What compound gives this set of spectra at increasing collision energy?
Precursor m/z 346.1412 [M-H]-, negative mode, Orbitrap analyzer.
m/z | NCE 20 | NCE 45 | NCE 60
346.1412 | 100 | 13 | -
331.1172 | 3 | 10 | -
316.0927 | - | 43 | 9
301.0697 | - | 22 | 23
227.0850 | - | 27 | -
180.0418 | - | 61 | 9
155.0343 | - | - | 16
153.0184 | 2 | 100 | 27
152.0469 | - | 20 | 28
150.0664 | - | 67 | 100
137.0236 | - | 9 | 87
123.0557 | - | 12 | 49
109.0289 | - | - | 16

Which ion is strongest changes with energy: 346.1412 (C17H20N3O5-) at the low end, 150.0664 (C7H8N3O-) at the high end.
{"fragments": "331.1172 C16H17N3O5-; 316.0927 C15H14N3O5-; 150.0664 C7H8N3O-; 123.0557 C6H7N2O-", "formula": "C17H21N3O5", "smiles": "O(C)c1c(OC)cc(C(=O)NCc2nc(=O)c(C)c(C)[nH]2)cc1OC"}
